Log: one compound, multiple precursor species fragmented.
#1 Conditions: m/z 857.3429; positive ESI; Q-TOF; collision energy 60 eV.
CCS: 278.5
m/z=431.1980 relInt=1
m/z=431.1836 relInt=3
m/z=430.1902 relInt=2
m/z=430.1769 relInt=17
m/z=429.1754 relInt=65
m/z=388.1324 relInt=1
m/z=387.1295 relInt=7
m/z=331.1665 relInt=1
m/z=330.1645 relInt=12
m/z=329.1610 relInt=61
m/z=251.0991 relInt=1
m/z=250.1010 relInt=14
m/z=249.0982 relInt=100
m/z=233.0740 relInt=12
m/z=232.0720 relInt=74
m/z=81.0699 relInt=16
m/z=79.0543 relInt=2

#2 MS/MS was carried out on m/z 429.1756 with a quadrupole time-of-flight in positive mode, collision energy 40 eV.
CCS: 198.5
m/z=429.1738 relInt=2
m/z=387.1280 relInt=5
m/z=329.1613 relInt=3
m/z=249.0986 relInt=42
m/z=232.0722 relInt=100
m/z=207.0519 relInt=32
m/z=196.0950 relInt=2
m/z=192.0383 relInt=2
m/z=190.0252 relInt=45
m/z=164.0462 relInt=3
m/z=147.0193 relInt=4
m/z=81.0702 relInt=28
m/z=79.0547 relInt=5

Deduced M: 428.1678 from 857.3429 as [2M+H]+; 428.1683 from 429.1756 as [M+H]+.
State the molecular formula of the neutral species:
C19H23F3N4O4
Fragment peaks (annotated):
from the [2M+H]+ precursor, 329.1610 C17H21N4O3+; 249.0982 C11H13N4O3+; 232.0720 C11H10N3O3+; 81.0699 C6H9+
SMILES:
C1C(NC(=O)c2cnc3c(c2)c(=O)[nH]c(=O)n3CCC)CCCC1OCC(F)(F)F
Best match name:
2,4-dioxo-1-propyl-N-[3-(2,2,2-trifluoroethoxy)cyclohexyl]-1H,2H,3H,4H-pyrido[2,3-d]pyrimidine-6-carboxamide
